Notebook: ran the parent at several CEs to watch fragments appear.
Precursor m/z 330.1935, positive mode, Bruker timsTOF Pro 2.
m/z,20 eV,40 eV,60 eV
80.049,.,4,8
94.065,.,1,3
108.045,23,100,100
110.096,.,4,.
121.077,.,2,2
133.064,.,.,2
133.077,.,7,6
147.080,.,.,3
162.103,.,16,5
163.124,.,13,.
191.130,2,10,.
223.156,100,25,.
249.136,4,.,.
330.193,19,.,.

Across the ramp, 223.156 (C11H19N4O+) is the base peak at the low end and 108.045 (C6H6NO+) at the high end.
Adduct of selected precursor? [M+H]+. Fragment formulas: 223.156 C11H19N4O+, 191.130 C10H15N4+, 163.124 C10H15N2+, 162.103 C9H12N3+, 108.045 C6H6NO+. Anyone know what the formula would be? C17H23N5O2. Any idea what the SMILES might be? c1c[nH]c(C)c1C(=O)N1CC(c2nc(COC)n[nH]2)C(C2CC2)C1.
